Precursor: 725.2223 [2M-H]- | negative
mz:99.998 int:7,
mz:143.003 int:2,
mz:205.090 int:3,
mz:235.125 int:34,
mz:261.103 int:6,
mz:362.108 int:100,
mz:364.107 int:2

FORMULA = C19H17N5OS
FRAGMENTS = 362.108 C19H16N5OS-; 235.125 C16H15N2-; 99.998 C2H2N3S-
NAME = 1-[2-(1H-indol-3-yl)-2-phenylethyl]-3-(1,3,4-thiadiazol-2-yl)urea
SMILES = C(CNC(=O)Nc1nncs1)(c1ccccc1)c1c[nH]c2ccccc12
INSTRUMENT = Bruker timsTOF Pro 2
COLLISION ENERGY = stepped 20/40/60 eV
CCS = 256.2
